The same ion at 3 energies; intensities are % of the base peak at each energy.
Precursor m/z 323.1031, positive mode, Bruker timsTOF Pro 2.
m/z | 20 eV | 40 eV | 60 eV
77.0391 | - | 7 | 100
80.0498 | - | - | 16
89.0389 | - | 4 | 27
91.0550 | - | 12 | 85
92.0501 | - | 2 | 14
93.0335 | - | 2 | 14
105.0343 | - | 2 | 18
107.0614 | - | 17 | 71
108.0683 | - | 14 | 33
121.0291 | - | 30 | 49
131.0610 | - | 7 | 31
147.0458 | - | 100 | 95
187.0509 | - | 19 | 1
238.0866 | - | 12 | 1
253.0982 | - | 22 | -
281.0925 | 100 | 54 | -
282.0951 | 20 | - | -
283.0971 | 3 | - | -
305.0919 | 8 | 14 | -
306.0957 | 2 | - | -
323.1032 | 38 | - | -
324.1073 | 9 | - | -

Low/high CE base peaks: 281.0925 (C16H13N2O3+) / 77.0391 (C6H5+).
Adduct: [M+H]+
Fragments: 305.0919 C18H13N2O3+; 281.0925 C16H13N2O3+; 253.0982 C15H13N2O2+; 238.0866 C15H12NO2+; 147.0458 C9H7O2+; 131.0610 C8H7N2+; 107.0614 C6H7N2+; 105.0343 C7H5O+
Formula: C18H14N2O4
Smiles: CC(=O)Nc1ccc(NC(=O)c2cc(=O)c3ccccc3o2)cc1
